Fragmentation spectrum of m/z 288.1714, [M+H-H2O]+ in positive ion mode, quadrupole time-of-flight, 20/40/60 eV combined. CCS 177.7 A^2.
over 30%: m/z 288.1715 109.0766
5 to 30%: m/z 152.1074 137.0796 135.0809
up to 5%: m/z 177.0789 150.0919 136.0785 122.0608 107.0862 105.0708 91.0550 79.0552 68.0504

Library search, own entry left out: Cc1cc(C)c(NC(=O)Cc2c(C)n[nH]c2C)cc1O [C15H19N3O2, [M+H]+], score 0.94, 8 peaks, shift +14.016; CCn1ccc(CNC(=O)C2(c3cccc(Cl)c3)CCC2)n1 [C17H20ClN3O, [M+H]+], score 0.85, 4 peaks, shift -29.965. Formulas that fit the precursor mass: C9H23N9OS (+0.2 ppm), C16H23N3O3 (+2.4 ppm), C16H23F4N (-6.5 ppm); 15 CHNOPSFCl formulas within 10 ppm. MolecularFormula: C16H23N3O3. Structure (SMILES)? CCOc1nc(C)ccc1C(=O)N1CC2OCCN(C)C2C1.
